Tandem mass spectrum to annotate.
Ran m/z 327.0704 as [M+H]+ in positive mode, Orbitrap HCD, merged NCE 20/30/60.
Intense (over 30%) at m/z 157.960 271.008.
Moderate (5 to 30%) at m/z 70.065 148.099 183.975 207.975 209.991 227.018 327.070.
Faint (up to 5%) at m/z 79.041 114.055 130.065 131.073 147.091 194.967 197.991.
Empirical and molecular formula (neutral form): C14H19BrN2O2
Q: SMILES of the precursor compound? CC(C)(C)OC(=O)N1CCCC1c1cncc(Br)c1
Compound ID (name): (R)-tert-butyl 2-(5-bromopyridin-3-yl)pyrrolidine-1-carboxylate
